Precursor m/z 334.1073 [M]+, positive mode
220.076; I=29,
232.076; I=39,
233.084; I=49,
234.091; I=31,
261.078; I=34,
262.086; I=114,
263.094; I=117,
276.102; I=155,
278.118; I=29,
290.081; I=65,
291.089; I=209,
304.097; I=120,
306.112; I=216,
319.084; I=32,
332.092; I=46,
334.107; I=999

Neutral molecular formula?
C20H16NO4+
Fragmentation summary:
306.112 C19H16NO3+; 291.089 C18H13NO3+; 276.102 C18H14NO2+
Which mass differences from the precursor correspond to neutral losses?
CO (carbon monoxide) to 306.112
NP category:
Alkaloids / Tyrosine alkaloids / Protoberberine alkaloids
Structural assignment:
Cc1c2[n+](cc3c4c(ccc13)OCO4)CCc1cc3c(cc1-2)OCO3
What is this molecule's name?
Corysamine
Organism(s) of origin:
Stylophorum lasiocarpum, Stylophorum diphyllum and others
Instrument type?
Orbitrap ID-X, MSn scans merged into one pseudo-MS2
CE:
stepped or merged NCE 20/40/60
